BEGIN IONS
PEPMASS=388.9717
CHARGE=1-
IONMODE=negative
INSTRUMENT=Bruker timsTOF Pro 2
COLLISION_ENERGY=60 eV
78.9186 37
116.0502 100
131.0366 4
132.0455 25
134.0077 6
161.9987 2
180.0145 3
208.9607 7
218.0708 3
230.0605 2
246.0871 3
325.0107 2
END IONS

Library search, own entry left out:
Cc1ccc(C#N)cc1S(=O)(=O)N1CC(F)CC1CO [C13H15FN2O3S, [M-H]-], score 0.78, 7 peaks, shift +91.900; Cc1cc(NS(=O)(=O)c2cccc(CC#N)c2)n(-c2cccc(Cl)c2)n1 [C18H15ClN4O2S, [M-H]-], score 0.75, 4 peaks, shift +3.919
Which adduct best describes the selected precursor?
[M-H]-
Formula:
C15H11BrN4O2S
Which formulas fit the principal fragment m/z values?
134.0077 C7H4NS-, 116.0502 C8H6N-, 78.9186 Br-
Which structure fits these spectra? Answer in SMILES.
Cc1cc(C#N)ccc1S(=O)(=O)Nc1nc2cc(Br)ccc2[nH]1
